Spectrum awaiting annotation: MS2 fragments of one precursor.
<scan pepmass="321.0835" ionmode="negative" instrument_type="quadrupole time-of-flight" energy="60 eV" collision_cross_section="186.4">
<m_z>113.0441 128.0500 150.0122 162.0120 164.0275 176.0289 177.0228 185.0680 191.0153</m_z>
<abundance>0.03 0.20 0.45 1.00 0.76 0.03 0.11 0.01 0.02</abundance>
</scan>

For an [M-H]- ion, the uncharged species has mass 321.0835 + 1.0073 = 322.0908 Da.
Accurate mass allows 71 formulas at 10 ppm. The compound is C16H19ClN2OS (+0.4 ppm, 8 rings plus double bonds).
Assigned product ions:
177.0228 C9H6ClN2-, loss of C7H12OS
164.0275 C9H7ClN-, loss of C7H11NOS
162.0120 C9H5ClN-, loss of C7H13NOS
150.0122 C8H5ClN-, loss of C8H13NOS
128.0500 C9H6N-, loss of C7H12ClNOS
113.0441 C6H9S-, loss of C10H9ClN2O
Annotated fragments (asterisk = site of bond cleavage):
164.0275 *Cc1c[nH]c2ccc(Cl)cc12
162.0120 *Cc1c[nH]c2ccc(Cl)cc12
150.0122 *c1c[nH]c2ccc(Cl)cc12
128.0500 *Cc1c[nH]c2ccc(*)cc12
Pretty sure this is O=C(Cc1c[nH]c2ccc(Cl)cc12)NCC1CCSCC1 - formula checks out as C16H19ClN2OS.
